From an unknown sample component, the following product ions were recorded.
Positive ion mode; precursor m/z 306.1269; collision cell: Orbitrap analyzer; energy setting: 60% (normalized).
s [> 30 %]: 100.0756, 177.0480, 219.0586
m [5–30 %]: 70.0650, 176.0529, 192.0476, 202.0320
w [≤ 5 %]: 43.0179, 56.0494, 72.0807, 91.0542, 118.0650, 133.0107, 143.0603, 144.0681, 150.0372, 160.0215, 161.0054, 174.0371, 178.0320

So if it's [M+H]+, the molecule itself is 306.1269 - 1.0073 = 305.1196 Da.
Against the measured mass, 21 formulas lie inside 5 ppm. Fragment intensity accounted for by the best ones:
C15H19N3O2S -0.6 ppm, 100%
C14H21ClFNO3 +0.7 ppm, 86%
C9H18F3N3O5 -0.8 ppm, 96%
C7H21ClFN7OS -1.5 ppm, 61%
C8H16FN9OS +4.5 ppm, 100%
Coverage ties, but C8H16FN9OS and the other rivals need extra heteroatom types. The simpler C15H19N3O2S is right (-0.6 ppm; RDBE 8).
Interpreting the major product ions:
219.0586 C11H11N2OS+, loss of morpholine (C4H9NO)
202.0320 C11H8NOS+, loss of C4H12N2O
177.0480 C9H9N2S+, loss of C6H11NO2
100.0756 C5H10NO+, loss of C10H10N2OS; methylene-morpholinium
70.0650 C4H8N+, loss of C11H12N2O2S
Bond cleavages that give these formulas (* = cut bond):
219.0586 *Cc1nc2sc3c(c2c(=O)[nH]1)CCCC3
100.0756 *CN1CCOCC1
In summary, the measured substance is O1CCN(Cc2nc3sc4c(c3c(=O)[nH]2)CCCC4)CC1, of composition C15H19N3O2S.
